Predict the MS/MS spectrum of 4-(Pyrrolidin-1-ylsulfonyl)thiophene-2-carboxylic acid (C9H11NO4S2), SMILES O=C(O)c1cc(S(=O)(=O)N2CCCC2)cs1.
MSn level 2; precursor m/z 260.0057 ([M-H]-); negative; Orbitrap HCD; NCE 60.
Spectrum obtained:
56.9799=7 | 63.9619=15 (O2S-) | 64.9698=11 (HO2S-) | 68.0500=2 (C4H6N-) | 80.9799=7 (C4HS-) | 81.9877=4 (C4H2S-) | 82.9955=100 (C4H3S-) | 134.0275=4 (C4H8NO2S-) | 146.9574=22 (C4H3O2S2-) | 161.9682=2 (C4H4NO2S2-)
